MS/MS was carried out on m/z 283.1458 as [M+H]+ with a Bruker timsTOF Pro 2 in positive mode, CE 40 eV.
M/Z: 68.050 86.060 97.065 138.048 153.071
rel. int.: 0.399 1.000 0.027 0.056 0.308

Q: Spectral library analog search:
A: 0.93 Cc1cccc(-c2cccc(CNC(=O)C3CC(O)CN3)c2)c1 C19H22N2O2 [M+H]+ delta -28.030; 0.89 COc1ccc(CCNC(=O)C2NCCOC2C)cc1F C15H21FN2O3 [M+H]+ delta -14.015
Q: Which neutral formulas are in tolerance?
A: C14H19FN2O3 (+2.0 ppm), C12H24FO4P (-3.9 ppm), C8H20FN6O2P (+5.6 ppm), C17H18N2O2 (+6.0 ppm); 24 CHNOPSFCl formulas within 10 ppm
Q: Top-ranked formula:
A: C14H19FN2O3
Q: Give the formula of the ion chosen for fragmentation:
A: C14H20FN2O3+
Q: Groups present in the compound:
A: amide, alcohol, methoxy, secondary amine, benzene ring, pyrrolidine, aryl fluoride
Q: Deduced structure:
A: COc1ccc(CCNC(=O)C2CC(O)CN2)cc1F
